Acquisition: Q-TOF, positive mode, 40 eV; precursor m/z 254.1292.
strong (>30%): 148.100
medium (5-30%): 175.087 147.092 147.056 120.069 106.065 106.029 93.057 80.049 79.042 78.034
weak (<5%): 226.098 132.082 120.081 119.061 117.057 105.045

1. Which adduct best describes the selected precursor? [M+H]+
2. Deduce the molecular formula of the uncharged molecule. C15H15N3O
3. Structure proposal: O=C(c1ccccn1)N1CCCC1c1ccncc1
